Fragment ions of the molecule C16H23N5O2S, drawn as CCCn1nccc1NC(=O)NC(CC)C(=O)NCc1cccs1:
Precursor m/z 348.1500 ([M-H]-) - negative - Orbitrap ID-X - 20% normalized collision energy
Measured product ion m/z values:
124.087=0.05|197.074=0.71|223.053=1.00
